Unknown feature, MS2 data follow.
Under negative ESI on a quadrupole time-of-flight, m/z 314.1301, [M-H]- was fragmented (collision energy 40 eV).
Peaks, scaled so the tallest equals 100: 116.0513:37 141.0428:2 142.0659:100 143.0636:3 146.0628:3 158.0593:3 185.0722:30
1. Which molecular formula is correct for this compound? C20H17N3O
2. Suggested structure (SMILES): Cc1ccc2cnccc2c1C(=O)NCc1cc2ccccc2[nH]1
